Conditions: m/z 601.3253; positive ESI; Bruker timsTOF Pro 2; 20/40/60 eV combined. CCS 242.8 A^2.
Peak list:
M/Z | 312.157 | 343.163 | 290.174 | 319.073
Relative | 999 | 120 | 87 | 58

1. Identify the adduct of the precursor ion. [2M+Na]+
2. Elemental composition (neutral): C17H23NO3
3. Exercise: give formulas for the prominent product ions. 312.157 C17H23NNaO3+
